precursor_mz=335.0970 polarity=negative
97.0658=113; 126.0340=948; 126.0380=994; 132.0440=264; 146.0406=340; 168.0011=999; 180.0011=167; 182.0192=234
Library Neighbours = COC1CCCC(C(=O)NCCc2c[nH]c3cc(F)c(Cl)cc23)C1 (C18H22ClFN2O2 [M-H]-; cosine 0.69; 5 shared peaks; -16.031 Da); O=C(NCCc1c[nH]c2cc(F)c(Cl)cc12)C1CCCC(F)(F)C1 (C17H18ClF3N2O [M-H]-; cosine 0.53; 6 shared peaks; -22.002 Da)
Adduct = [M-H]-
Formula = C17H18ClFN2O2
Smiles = C=CC1OCCC1C(=O)NCCc1c[nH]c2cc(F)c(Cl)cc12
Instrument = Bruker timsTOF Pro 2
Collision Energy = 60 eV
Ccs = 174.5
